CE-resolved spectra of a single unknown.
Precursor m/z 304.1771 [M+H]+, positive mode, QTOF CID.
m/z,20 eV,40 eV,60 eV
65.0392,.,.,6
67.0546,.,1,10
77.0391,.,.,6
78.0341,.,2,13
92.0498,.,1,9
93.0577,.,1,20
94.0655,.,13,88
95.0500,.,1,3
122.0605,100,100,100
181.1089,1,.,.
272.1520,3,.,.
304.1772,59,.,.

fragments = 122.0605 C7H8NO+; 94.0655 C6H8N+; 93.0577 C6H7N+; 78.0341 C5H4N+
formula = C15H21N5O2
smiles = CCn1cnnc1C1CN(Cc2ccc(OC)nc2)CCO1
